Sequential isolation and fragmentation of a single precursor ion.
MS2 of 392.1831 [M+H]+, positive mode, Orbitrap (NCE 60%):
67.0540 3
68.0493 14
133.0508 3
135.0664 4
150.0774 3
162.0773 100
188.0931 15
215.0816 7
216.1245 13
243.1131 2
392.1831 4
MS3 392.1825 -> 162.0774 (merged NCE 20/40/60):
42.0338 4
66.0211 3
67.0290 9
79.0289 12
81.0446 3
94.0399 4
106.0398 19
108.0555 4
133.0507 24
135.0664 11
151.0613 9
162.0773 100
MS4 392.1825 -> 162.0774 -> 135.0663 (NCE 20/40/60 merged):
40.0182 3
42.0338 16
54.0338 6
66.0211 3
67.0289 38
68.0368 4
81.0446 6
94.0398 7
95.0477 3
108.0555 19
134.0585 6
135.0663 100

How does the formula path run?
C20H22N7O2+ -(C13H14N2O2)-> C7H8N5+ -(CHN)-> C6H7N4+
formula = C20H21N7O2
smiles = Cn1cnc2ncnc(N3CCC(N4CC(=O)N(c5ccccc5)C4=O)CC3)c21
